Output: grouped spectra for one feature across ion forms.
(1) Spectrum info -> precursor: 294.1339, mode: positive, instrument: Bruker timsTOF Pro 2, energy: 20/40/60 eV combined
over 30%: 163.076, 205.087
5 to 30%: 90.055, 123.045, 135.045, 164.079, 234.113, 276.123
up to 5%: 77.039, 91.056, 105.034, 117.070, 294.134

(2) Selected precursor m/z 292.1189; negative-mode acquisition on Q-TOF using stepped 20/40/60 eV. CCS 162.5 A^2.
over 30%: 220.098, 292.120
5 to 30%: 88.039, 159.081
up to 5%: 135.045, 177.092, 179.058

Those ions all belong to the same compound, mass 293.1266 from 294.1339 as [M+H]+, 293.1262 from 292.1189 as [M-H]-.
What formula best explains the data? C15H19NO5
Dominant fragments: from the [M+H]+ precursor, 276.123 C15H18NO4+, 205.087 C12H13O3+, 163.076 C10H11O2+, 135.045 C8H7O2+, 90.055 C3H8NO2+
Structure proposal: O=C(O)CCNC(=O)CCc1ccc2c(c1)OCCCO2
